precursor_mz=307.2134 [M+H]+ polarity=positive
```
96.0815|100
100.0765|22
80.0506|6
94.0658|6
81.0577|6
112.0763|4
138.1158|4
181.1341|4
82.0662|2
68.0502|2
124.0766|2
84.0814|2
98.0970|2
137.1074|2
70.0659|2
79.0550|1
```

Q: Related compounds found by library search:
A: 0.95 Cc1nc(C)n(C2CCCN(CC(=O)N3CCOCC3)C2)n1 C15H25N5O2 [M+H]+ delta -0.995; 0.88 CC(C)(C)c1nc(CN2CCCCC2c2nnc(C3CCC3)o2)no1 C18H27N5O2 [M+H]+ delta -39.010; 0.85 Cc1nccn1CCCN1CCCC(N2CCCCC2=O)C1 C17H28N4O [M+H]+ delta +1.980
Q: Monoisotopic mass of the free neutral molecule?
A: 306.2056
Q: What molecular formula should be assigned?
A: C16H26N4O2
Q: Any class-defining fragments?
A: 100.0765 = methylene-morpholinium, 84.0814 = tetrahydropyridinium (piperidine type)
Q: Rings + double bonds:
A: 6
Q: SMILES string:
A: C1(n2nc(C)cc2C)CCCN(CC(=O)N2CCOCC2)C1
Q: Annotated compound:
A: 2-[3-(3,5-dimethyl-1H-pyrazol-1-yl)piperidin-1-yl]-1-(morpholin-4-yl)ethan-1-one
Q: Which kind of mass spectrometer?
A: Bruker timsTOF Pro 2
Q: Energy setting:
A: 60 eV
Q: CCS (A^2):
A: 172.8
